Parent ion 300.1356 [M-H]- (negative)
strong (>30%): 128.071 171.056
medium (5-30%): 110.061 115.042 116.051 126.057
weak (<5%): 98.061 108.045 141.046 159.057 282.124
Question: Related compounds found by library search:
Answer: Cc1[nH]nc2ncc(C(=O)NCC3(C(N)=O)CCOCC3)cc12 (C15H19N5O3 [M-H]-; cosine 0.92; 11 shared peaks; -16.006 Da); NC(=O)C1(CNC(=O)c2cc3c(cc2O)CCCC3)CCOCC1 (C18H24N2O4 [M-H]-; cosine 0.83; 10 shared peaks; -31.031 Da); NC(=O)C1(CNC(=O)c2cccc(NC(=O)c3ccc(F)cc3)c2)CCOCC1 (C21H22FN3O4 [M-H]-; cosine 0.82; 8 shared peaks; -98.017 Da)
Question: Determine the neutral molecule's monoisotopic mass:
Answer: 301.1426
Question: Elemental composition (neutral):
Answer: C16H19N3O3
Question: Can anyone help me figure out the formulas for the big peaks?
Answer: 171.056 C10H7N2O-, 128.071 C6H10NO2-, 126.057 C6H8NO2-, 116.051 C8H6N-, 110.061 C6H8NO-
Question: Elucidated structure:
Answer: NC(=O)C1(CNC(=O)c2ccc3cc[nH]c3c2)CCOCC1
Question: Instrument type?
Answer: Bruker timsTOF Pro 2
Question: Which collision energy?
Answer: 40 eV
Question: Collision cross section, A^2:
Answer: 175.9
